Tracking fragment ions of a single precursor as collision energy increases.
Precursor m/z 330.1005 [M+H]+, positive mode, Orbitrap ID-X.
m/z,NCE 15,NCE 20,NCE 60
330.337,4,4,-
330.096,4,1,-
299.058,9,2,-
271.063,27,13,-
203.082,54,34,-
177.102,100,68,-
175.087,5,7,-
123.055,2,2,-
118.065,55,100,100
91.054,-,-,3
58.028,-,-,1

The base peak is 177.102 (C10H13N2O+) when the collision energy is low and 118.065 (C8H8N+) when it is high.
- Which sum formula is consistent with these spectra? C17H16ClN3O2
- Annotation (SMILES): c1ccc(NC(=O)N2c3ccccc3CC2C(=O)NC)c(Cl)c1
